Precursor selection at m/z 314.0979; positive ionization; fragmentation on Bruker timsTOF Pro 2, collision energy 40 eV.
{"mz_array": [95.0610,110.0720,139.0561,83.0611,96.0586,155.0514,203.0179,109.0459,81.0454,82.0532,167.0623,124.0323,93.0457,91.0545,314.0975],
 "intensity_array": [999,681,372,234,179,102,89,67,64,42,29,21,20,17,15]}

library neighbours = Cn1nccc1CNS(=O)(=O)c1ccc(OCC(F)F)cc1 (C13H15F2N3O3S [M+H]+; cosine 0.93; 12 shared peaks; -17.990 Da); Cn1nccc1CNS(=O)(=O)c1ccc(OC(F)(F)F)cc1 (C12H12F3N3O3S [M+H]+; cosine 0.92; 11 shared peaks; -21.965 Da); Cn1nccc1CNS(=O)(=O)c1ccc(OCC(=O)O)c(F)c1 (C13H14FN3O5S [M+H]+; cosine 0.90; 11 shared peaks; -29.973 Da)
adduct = [M+H]+
formula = C13H16FN3O3S
fragments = 203.0179 C8H8FO3S+, 139.0561 C8H8FO+, 109.0459 C7H6F+, 83.0611 C4H7N2+, 82.0532 C4H6N2+
smiles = COc1ccc(S(=O)(=O)NCc2ccnn2C)c(C)c1F
